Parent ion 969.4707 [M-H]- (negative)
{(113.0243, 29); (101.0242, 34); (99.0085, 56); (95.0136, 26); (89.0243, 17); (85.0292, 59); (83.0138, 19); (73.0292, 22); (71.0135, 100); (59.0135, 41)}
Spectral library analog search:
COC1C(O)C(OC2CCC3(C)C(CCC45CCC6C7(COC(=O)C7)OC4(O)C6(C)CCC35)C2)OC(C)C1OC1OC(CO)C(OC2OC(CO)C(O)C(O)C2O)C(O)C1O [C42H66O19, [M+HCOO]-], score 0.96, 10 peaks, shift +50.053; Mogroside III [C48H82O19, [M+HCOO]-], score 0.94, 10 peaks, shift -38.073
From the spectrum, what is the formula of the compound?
C48H74O20
Based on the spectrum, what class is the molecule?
Prenol lipids / Terpene glycosides
Suggested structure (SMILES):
CC1(C)CC2C3=CCC4C5(C)CCC(OC6OC(C(=O)O)C(O)C(O)C6OC6OC(CO)C(O)C(O)C6O)C(C)(C)C5CCC4(C)C3(C)C=CC2(C(=O)O)CC1OC1OC(CO)C(O)C(O)C1O
Instrument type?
Orbitrap ID-X
CE:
NCE 60%
